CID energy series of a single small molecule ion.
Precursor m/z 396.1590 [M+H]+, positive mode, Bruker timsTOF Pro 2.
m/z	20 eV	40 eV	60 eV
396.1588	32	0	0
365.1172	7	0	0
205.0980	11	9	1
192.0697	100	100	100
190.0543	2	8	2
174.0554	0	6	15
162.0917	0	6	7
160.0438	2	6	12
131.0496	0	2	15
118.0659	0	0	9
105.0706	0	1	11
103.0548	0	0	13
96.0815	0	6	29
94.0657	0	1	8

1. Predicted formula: C18H25N3O5S
2. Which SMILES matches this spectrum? CNC(=O)c1cccc(CCNC(=O)N2CC3C(OC)CS(=O)(=O)C3C2)c1
